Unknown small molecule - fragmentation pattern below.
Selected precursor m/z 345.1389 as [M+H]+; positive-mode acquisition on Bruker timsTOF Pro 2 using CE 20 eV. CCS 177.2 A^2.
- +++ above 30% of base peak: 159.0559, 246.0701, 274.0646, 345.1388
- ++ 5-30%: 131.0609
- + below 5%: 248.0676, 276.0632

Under [M+H]+, neutral M equals 345.1389 - 1.0073 = 344.1316 Da.
Mass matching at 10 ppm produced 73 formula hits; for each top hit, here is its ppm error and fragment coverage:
C10H20N10S2 +0.7 ppm, 97%
C15H25N2O3PS -2.1 ppm, 98%
C17H20N4O2S +2.7 ppm, 97%
C12H21ClN8S +5.2 ppm, 97%
Tied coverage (C17H20N4O2S / C15H25N2O3PS). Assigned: C17H20N4O2S | +2.7 ppm | RDBE 10
Main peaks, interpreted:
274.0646 C13H12N3O2S+, loss of C4H9N
246.0701 C12H12N3OS+, loss of C5H9NO
159.0559 C9H7N2O+, loss of C8H14N2OS
131.0609 C8H7N2+, loss of C9H14N2O2S
Solution: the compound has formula C17H20N4O2S and SMILES CN(C(=O)C1CSCN1C(=O)Cc1cn2ccccc2n1)C1CC1.
